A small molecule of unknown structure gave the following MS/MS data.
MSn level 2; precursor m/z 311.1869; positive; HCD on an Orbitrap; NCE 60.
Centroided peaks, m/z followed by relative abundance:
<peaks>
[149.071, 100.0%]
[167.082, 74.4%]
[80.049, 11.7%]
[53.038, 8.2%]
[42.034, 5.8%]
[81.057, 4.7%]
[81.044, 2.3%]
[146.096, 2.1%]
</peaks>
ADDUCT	[M+H]+
NEUTRAL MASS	310.1794
FORMULA	C18H22N4O
RDBE	10
GROUPS	amide, pyridine, piperidine, pyrazole
SMILES	Cn1nc(C(=O)N2CCC(c3ccccn3)CC2)cc1C1CC1
